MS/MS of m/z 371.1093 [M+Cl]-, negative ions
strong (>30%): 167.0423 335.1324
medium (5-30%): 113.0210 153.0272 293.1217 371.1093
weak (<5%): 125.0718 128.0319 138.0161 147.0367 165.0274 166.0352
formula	C16H18F2N4O2
smiles	CC(=O)N1CCC(NC(=O)Cn2cnc3cc(F)c(F)cc32)CC1
instrument	Orbitrap ID-X
collision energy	stepped or merged NCE 20/30/60
